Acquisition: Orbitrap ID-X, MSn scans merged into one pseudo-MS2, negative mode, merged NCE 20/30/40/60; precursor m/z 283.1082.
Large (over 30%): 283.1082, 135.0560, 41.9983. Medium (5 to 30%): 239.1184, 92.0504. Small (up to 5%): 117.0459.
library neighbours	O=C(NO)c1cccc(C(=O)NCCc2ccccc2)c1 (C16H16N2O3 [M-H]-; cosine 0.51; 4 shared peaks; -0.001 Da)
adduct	[M-H]-
candidate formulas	C13H20ClF3O (0.0 ppm), C14H18F2N2S (-1.4 ppm), C16H16N2O3 (-2.2 ppm), C11H25ClN2S2 (+2.5 ppm), C9H13FN8O2 (+3.3 ppm); 16 CHNOPSFCl formulas within 5 ppm
formula	C16H16N2O3
smiles	Cc1cccc(C(=O)NCCc2ccc(C(=O)O)cc2)n1
